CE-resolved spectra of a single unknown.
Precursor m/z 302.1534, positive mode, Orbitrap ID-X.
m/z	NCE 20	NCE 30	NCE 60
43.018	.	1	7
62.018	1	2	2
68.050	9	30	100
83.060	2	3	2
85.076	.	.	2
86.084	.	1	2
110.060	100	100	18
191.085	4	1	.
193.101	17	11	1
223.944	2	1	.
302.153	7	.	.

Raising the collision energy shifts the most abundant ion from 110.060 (C6H8NO+) to 68.050 (C4H6N+).
{"adduct": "[M+H]+", "fragments": "193.101 C7H17N2O2S+; 110.060 C6H8NO+; 68.050 C4H6N+", "formula": "C13H23N3O3S", "smiles": "CCCS(=O)(=O)N1CCN(Cc2c(C)noc2C)CC1"}
